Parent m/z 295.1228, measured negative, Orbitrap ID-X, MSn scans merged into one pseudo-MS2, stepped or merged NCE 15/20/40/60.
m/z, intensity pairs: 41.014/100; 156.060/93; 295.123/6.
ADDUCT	[M-H]-
FORMULA	C13H20N4O2S
FRAGMENTS	156.060 C6H10N3S-; 41.014 CHN2-
SMILES	CC(C)(C)c1nsc(NC(=O)NC2C=CC(CO)C2)n1
